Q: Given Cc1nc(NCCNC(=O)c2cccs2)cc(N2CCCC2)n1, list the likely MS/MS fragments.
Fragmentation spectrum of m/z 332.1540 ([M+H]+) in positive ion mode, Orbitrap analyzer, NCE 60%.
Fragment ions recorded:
m/z (Th)              relative abundance
-------------------------------------------
70.0649               4
72.0805               3
96.0441               5
110.9896              100
121.0758              13
138.1023              9
145.0393              6
153.0477              3
154.0318              63
164.1181              5
179.1289              54
205.1445              79
314.1425              6
